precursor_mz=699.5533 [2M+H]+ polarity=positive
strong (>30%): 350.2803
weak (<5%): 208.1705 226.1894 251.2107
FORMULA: C20H35N3O2
FRAGMENTS: 350.2803 C20H36N3O2+, 251.2107 C15H27N2O+
SMILES: CC1CN(C(=O)CC2CCCCC2)CC1CNCC(=O)NCC1CC1
INSTRUMENT: Bruker timsTOF Pro 2
COLLISION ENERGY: 40 eV
CCS: 278.7
